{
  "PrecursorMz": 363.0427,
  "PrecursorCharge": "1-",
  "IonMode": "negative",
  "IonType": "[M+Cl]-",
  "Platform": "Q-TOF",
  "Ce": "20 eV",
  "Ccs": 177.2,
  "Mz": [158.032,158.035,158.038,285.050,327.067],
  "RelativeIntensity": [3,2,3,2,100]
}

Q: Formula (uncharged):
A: C16H13ClN4O2
Q: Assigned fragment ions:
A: 327.067 C16H12ClN4O2-
Q: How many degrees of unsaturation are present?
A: 12
Q: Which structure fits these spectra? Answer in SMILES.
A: CC(=O)Nc1ccc(Cl)c(C(=O)Nc2ccc3c[nH]nc3c2)c1
Q: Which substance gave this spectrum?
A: 2-chloro-5-acetamido-N-(2H-indazol-6-yl)benzamide
